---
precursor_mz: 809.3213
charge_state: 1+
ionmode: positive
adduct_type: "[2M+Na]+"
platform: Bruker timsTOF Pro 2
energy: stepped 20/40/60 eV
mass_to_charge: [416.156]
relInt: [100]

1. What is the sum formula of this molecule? C20H22F3N3O2
2. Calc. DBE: 10
